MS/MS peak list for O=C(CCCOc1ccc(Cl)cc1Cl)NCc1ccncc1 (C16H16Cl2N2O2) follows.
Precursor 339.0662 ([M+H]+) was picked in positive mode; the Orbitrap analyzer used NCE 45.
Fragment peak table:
| m/z | rel. int. |
|---|---|
| 107.0602 | 100 |
| 150.0787 | 44 |
| 120.0443 | 37 |
| 93.0572 | 25 |
| 339.0660 | 22 |
| 92.0493 | 20 |
| 177.1023 | 15 |
| 108.0680 | 14 |
| 135.0552 | 8 |
| 80.0493 | 8 |
| 109.0758 | 8 |
| 69.0333 | 4 |
| 106.0650 | 4 |
| 178.1101 | 4 |
| 109.0521 | 3 |
